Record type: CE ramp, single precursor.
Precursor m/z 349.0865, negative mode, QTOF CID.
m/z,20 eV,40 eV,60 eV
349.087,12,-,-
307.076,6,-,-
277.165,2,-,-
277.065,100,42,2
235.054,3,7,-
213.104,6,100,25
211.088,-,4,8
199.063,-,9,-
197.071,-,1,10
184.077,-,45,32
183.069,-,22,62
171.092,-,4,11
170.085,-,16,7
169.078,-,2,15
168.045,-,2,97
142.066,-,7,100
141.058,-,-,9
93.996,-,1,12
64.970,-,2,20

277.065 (C13H13N2O3S-) dominates at low energy and 142.066 (C10H8N-) at high energy.
Which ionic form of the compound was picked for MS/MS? [M-H]-
Write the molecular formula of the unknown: C16H18N2O5S
2D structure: c1cccc2c(NC(C)=O)ccc(S(=O)(=O)N(C)CCC(=O)O)c12
